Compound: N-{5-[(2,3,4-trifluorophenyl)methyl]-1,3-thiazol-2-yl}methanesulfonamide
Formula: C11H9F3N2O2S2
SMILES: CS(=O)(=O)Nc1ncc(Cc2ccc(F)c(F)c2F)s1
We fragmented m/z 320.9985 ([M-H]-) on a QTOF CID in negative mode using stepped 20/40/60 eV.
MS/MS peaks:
>30%: m/z 193.989, 222.007, 242.013, 320.999
5-30%: m/z 220.999
<5%: m/z 81.975, 202.000, 241.005
Collision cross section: 167.9
